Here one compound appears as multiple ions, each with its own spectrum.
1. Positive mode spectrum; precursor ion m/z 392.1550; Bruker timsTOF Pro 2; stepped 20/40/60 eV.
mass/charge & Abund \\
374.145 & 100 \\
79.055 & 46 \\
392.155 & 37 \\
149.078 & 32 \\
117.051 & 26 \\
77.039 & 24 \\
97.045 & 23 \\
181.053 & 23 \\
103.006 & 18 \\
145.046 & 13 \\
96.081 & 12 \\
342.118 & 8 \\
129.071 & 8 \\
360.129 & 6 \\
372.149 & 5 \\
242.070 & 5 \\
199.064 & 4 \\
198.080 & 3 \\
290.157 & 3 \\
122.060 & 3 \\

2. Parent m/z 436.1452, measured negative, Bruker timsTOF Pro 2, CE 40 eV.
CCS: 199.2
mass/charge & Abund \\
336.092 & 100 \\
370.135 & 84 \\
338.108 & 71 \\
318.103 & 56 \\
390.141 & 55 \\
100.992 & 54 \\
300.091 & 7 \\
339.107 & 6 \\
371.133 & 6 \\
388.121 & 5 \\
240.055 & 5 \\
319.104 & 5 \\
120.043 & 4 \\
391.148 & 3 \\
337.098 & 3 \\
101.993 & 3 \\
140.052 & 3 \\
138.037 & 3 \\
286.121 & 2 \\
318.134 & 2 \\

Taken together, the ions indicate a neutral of 391.1477 from 392.1550 as [M+H]+, 391.1470 from 436.1452 as [M+HCOO]-.
- Assigned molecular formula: C17H24ClF2N3O3
- Interpreted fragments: from the [M+HCOO]- precursor, 390.141 C17H23ClF2N3O3-; 338.108 C16H18ClFN3O2-; 336.092 C16H16ClFN3O2-
- Give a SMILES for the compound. COC1(C(=O)NC2CC(Cn3cc(Cl)cn3)CC2O)CCC(F)(F)CC1
